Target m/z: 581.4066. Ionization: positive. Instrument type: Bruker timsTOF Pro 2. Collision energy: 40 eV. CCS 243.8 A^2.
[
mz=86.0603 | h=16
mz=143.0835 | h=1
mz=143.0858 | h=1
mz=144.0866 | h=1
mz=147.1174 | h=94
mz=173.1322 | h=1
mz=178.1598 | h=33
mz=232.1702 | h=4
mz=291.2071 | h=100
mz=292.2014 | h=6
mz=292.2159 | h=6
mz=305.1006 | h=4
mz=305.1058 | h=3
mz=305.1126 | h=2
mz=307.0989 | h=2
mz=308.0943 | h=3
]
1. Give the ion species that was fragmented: [2M+H]+
2. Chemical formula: C17H26N2O2
3. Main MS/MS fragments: 291.2071 C17H27N2O2+, 232.1702 C15H22NO+, 178.1598 C12H20N+, 147.1174 C11H15+, 86.0603 C4H8NO+
4. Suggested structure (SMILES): CN(Cc1ccc(C(C)(C)C)cc1)C(=O)C1COCCN1
